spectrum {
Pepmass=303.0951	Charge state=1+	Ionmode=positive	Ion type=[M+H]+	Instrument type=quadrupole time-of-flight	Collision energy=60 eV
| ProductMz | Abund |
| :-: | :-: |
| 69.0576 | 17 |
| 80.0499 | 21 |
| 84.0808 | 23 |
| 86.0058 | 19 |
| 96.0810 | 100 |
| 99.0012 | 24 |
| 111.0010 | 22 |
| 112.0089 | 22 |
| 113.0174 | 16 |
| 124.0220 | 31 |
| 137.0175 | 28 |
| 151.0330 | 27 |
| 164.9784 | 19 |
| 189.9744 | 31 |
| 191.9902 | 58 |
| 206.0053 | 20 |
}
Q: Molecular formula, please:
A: C11H18N4O2S2
Q: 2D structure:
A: NS(=O)(=O)c1cnc(N2CCC(N3CCCC3)C2)s1
